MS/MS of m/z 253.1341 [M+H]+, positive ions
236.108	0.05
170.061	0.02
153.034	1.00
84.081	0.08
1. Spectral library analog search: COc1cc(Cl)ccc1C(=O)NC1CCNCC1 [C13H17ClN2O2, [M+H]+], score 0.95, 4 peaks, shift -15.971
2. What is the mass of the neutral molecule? 252.1274
3. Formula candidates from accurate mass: C16H16N2O (+2.2 ppm), C13H17FN2O2 (-2.3 ppm), C8H20N4O3S (+4.8 ppm); 6 CHNOPSFCl formulas within 5 ppm
4. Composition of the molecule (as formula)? C13H17FN2O2
5. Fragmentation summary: 236.108 C13H15FNO2+; 153.034 C8H6FO2+; 84.081 C5H10N+
6. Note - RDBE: 6
7. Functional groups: amide; methoxy; primary amine; benzene ring; aryl fluoride
8. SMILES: c1(F)cc(C(=O)NCC2(CN)CC2)ccc1OC
9. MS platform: Orbitrap ID-X
10. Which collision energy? NCE 30%
